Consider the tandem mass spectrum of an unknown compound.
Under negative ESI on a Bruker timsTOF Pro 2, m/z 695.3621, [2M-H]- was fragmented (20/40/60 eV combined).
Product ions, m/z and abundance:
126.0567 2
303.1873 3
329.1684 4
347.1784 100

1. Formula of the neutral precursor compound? C19H25FN2O3
2. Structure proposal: O=C(CN1CCCC1C(=O)O)NCC1(c2ccc(F)cc2)CCCC1
3. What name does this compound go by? (2R)-1-[({[1-(4-fluorophenyl)cyclopentyl]methyl}carbamoyl)methyl]pyrrolidine-2-carboxylic acid
